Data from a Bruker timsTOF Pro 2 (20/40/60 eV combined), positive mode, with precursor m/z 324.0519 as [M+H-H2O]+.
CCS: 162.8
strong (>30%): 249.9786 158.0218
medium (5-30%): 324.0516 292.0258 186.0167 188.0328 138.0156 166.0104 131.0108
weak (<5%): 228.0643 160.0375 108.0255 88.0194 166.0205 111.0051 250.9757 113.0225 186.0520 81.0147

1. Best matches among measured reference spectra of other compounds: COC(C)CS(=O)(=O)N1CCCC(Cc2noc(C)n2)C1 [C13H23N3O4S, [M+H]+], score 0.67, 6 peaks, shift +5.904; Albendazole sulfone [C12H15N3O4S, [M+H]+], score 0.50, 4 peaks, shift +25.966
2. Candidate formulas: C12H14F3NO5S (+2.1 ppm), C13H8ClN9O (+3.4 ppm), C9H13ClFN5O6 (+4.0 ppm), C16H12N3O4P (-4.0 ppm), C10H13F6NO3S (+9.2 ppm); 99 CHNOPSFCl formulas within 10 ppm
3. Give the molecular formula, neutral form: C12H14F3NO5S
4. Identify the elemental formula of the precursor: C12H13F3NO4S+
5. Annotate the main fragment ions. 292.0258 C11H9F3NO3S+; 249.9786 C8H3F3NO3S+; 188.0328 C8H5F3NO+; 186.0167 C8H3F3NO+; 158.0218 C7H3F3N+
6. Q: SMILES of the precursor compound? COC(C)CS(=O)(=O)Nc1ccc(C(=O)O)c(C(F)(F)F)c1
